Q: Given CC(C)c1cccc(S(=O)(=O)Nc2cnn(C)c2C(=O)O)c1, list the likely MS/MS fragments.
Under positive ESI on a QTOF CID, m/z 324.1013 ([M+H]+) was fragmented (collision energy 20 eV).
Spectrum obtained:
96.0563 99 C4H6N3+
97.0639 93
119.0866 22 C9H11+
141.0542 24
167.0534 167 C9H11OS+
185.0643 261 C9H13O2S+
280.1118 556 C13H18N3O2S+
324.1016 999 C14H18N3O4S+
